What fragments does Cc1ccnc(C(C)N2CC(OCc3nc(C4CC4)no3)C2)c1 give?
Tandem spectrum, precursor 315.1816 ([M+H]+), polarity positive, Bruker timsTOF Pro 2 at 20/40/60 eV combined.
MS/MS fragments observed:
mass/charge | 315.1825 | 259.1924 | 248.1401 | 220.1451 | 175.1236 | 149.1080 | 147.0925 | 120.0815 | 94.0656 | 92.0501
RelativeIntensity | 10 | 3 | 5 | 24 | 6 | 2 | 2 | 100 | 3 | 12
assignment | C17H23N4O2+ | C15H23N4+ | - | - | C11H15N2+ | C9H13N2+ | C9H11N2+ | C8H10N+ | C6H8N+ | C6H6N+
Ion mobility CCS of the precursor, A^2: 179.0
